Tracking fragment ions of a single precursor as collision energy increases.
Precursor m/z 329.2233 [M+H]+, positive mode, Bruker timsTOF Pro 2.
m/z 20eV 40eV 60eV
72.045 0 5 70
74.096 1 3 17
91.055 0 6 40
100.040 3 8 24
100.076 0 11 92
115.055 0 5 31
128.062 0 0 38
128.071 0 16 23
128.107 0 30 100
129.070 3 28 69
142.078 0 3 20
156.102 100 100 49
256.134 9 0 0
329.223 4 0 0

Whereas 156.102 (C8H14NO2+) is the most intense fragment under gentle conditions, 128.107 (C7H14NO+) prevails under harsh ones.
Assign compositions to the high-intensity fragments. 156.102 C8H14NO2+, 142.078 C11H10+, 129.070 C10H9+, 128.107 C7H14NO+, 128.071 C6H10NO2+, 128.062 C10H8+, 115.055 C9H7+, 100.076 C5H10NO+. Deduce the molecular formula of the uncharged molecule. C20H28N2O2. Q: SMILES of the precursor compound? C1CC2(C1)CN(C(=O)CCC(=O)N(CC)CC)C2c1ccccc1.
